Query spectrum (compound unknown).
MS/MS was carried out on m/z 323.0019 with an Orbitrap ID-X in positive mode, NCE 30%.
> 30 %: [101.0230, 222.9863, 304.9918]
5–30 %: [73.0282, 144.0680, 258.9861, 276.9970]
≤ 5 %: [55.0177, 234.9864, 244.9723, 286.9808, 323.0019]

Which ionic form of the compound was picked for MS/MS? [M+H]+. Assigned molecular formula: C13H11BrN2O3. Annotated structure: O=C(O)CCC(=O)Nc1ccc(Br)c2cccnc12.
